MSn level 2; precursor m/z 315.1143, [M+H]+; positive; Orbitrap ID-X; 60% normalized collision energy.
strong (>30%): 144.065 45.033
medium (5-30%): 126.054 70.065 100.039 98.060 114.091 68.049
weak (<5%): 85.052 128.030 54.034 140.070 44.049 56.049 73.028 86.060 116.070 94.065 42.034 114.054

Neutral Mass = 314.1078
Precursor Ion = C14H17F2N2O4+
Fragments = 144.065 C6H10NO3+; 126.054 C6H8NO2+; 45.033 C2H5O+
Formula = C14H16F2N2O4
Rdbe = 7
Groups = carboxylic acid, amide, tertiary amine, benzene ring, morpholine, aryl fluoride
Smiles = O=C(CC(C(=O)O)N1CCOCC1)Nc1ccc(F)cc1F
Name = 4-((2,4-difluorophenyl)amino)-2-morpholino-4-oxobutanoic acid
